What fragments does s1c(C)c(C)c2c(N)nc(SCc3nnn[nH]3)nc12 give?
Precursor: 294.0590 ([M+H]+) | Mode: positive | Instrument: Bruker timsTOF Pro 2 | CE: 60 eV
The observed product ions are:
strong (>30%): 136.0221 138.0374 151.0333 163.0334 178.0445
medium (5-30%): 118.0530 119.0607 137.0201 146.0723 236.0324
